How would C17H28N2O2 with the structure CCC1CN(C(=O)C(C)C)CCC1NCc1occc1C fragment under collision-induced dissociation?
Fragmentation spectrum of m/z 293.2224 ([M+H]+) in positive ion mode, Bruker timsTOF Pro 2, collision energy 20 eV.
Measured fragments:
strong (>30%): 293.2234 [C17H29N2O2+] 112.1127 [C7H14N+] 95.0494 [C6H7O+]
medium (5-30%): 223.1795 [C13H23N2O+] 199.1812 [C11H23N2O+] 188.0819 182.1549 [C11H20NO+] 180.1389 [C11H18NO+] 152.1072 [C9H14NO+] 112.0761 [C6H10NO+] 97.0650 [C6H9O+]
weak (<5%): 84.0812 [C5H10N+]
Ion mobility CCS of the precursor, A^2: 172.2
